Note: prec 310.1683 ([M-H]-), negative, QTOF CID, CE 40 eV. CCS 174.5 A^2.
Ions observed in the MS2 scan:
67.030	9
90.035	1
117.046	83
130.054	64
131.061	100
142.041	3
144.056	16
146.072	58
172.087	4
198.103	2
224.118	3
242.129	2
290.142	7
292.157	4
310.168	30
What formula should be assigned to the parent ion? C17H20N5O-. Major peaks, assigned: 292.157 C17H18N5-; 172.087 C10H10N3-; 146.072 C8H8N3-; 144.056 C8H6N3-; 131.061 C8H7N2-; 130.054 C8H6N2-; 117.046 C7H5N2-; 67.030 C3H3N2-. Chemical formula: C17H21N5O. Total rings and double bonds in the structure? 10. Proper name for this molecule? rac-(1R,2R)-2-{[(1H-indazol-7-yl)methyl]amino}-4-[(1H-pyrazol-1-yl)methyl]cyclopentan-1-ol. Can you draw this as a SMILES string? OC1CC(Cn2cccn2)CC1NCc1cccc2cn[nH]c12.
